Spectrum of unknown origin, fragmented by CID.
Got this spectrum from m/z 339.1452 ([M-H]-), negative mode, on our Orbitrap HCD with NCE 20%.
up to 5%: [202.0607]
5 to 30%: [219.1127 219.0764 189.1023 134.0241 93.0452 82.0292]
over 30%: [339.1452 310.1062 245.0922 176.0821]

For [M-H]- the neutral molecule weighs 339.1452 + 1.0073 = 340.1525.
Tolerance 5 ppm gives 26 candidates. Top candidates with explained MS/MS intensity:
C12H21N8O2P -0.1 ppm, 66%
C11H17FN10O2 +1.4 ppm, 66%
C18H20N4O3 -3.1 ppm, 100%
Best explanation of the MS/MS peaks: C18H20N4O3 (-3.1 ppm, RDBE 11).
Going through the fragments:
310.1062 C16H14N4O3-, loss of C2H5
245.0922 C13H13N2O3-, loss of C5H6N2
176.0821 C9H10N3O-, loss of C9H9NO2
93.0452 C5H5N2-, loss of C13H14N2O3
82.0292 C4H4NO-, loss of C14H15N3O2
ID: CCOc1ccc(NC(=O)N2CCN(c3cccnc3)C(=O)C2)cc1  FORMULA: C18H20N4O3
